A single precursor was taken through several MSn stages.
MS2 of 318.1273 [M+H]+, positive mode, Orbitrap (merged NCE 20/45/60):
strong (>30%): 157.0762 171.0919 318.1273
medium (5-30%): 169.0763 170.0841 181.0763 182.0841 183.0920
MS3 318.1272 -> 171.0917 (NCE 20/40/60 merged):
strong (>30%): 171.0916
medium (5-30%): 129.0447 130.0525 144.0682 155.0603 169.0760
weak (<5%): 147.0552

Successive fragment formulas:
C16H20N3O2S+ -(C5H9NO2S)-> C11H11N2+
{"formula": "C16H19N3O2S", "smiles": "O=S(=O)(C1CC1)N1CCC(c2ccc3cccnc3n2)CC1"}
